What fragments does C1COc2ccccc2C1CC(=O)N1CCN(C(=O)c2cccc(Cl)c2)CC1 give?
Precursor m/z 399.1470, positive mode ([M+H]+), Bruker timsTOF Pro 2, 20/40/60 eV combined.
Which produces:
105.071; I=175 | 111.000; I=92 | 131.050; I=46 | 133.066; I=443 | 138.995; I=528 | 182.037; I=63 | 225.080; I=1000 | 399.147; I=395
